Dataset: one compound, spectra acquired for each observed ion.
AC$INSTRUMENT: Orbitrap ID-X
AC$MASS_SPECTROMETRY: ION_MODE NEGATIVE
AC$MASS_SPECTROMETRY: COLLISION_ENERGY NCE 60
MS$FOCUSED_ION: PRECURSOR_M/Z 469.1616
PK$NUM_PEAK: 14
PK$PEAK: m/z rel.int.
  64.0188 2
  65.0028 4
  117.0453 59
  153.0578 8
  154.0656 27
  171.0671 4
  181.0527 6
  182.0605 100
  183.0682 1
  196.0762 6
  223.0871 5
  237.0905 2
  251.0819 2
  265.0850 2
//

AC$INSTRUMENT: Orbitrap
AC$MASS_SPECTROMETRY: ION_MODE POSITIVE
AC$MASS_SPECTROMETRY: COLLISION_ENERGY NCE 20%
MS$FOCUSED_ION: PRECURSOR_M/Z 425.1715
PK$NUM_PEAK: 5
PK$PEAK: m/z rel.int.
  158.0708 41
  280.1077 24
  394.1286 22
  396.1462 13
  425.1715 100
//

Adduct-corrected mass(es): 424.1634 from 469.1616 as [M+HCOO]-, 424.1642 from 425.1715 as [M+H]+.
Top-ranked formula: C24H20N6O2
What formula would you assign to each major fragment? from the [M+HCOO]- precursor, 223.0871 C14H11N2O-, 171.0671 C9H7N4-, 117.0453 C7H5N2-
Compound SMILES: c1cc(-c2cc(C(=O)NCc3nncn3-c3ccccc3)c3c(C)noc3n2)ccc1C
